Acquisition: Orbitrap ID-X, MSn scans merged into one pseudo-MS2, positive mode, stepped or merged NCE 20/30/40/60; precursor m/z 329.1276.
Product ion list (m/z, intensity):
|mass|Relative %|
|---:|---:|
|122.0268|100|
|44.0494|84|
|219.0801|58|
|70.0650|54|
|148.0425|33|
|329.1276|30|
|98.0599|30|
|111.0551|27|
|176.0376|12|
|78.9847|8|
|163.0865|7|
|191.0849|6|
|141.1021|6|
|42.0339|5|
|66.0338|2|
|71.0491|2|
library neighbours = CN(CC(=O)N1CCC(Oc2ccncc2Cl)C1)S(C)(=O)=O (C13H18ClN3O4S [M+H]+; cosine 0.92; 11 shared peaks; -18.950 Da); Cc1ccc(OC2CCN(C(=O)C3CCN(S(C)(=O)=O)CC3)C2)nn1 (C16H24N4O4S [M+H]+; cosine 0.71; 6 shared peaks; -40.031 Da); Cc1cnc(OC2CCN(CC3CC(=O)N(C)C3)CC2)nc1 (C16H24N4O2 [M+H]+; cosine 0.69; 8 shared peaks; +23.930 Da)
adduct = [M+H]+
candidate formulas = C13H20N4O4S (-0.6 ppm), C14H26Cl2O4 (-1.5 ppm), C13H18ClFN6O (-3.5 ppm); 30 CHNOPSFCl formulas within 5 ppm
formula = C13H20N4O4S
fragments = 219.0801 C8H15N2O3S+, 176.0376 C6H10NO3S+, 122.0268 C3H8NO2S+, 111.0551 C5H7N2O+, 98.0599 C5H8NO+, 78.9847 CH3O2S+, 70.0650 C4H8N+, 44.0494 C2H6N+
smiles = Cc1ccc(OC2CCN(C(=O)CN(C)S(C)(=O)=O)C2)nn1
